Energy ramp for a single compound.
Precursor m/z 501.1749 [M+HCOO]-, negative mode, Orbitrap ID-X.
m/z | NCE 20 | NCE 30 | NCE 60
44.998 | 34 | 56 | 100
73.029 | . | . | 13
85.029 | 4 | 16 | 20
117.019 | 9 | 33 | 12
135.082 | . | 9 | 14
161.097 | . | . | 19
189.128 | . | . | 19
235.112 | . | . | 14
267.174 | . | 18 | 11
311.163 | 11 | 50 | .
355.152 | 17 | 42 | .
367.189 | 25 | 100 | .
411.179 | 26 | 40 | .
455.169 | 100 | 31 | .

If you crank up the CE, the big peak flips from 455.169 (C25H27O8-) to 44.998 (CHO2-).
Q: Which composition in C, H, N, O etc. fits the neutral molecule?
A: C25H28O8
Q: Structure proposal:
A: C=C1C2(C=CC(=O)OC2(C)C)CCC2(C)C13OC14C(=O)OC(C)(C(=C)C12C(=O)OC4C)C3O
Q: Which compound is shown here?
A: Dehydroaustinol
Q: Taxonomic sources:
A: Penicillium simplicissimum, Aspergillus nidulans, Aspergillus ustus
